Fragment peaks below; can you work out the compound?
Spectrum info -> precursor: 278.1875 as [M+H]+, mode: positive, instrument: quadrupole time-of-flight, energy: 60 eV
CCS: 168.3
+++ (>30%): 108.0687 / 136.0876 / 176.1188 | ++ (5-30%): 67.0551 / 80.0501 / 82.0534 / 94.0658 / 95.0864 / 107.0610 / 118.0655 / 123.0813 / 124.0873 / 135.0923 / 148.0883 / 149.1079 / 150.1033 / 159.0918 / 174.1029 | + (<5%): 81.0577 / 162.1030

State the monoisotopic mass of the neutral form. 277.1790. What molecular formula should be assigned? C15H23N3O2. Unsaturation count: 6. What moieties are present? ester; methoxy; aniline nitrogen; pyrrolidine; pyrimidine. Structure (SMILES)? COC(=O)C1CCN(c2cc(C)nc(C)n2)C1C(C)C.
